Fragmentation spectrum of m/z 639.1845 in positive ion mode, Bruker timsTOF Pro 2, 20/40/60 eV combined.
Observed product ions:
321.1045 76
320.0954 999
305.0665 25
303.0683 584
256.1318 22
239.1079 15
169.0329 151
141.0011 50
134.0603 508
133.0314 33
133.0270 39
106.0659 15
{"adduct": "[2M+H]+", "formula": "C16H17NO4S", "smiles": "CCOc1ccc(S(=O)(=O)Cc2cccc(C(N)=O)c2)cc1"}
